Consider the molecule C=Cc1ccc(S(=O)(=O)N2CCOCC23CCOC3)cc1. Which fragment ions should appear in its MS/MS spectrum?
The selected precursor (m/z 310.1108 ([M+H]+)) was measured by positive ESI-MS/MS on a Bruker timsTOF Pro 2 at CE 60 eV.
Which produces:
"mz","abundance","Ion"
"67.0423","0.021","C4H5N+"
"77.0388","1.000","C6H5+"
"80.0496","0.064","C5H6N+"
"83.0498","0.173","C5H7O+"
"91.0545","0.025","C7H7+"
"93.0576","0.021","C6H7N+"
"95.0714","0.025","C6H9N+"
"102.0472","0.062","C8H6+"
"103.0545","0.629","C8H7+"
"108.0811","0.024","C7H10N+"
"202.0782","0.054",""
"214.0790","0.073",""
"215.0864","0.153",""
"216.0809","0.024",""
"217.0902","0.026",""
"240.0835","0.024",""
"241.0901","0.074",""
"242.0869","0.036","C11H16NO3S+"
"242.0950","0.067",""
"242.1026","0.032",""
Collision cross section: 166.0
